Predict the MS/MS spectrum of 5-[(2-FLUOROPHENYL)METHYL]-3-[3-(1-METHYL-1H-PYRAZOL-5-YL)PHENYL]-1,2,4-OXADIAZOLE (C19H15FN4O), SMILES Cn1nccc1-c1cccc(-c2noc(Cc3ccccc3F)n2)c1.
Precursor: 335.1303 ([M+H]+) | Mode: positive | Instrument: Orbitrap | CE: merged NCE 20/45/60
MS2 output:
109.044 729 C7H6F+
131.060 52 C8H7N2+
157.076 47 C10H9N2+
184.073 40
184.087 112
199.098 507 C11H11N4+
200.082 98
335.130 999 C19H16FN4O+
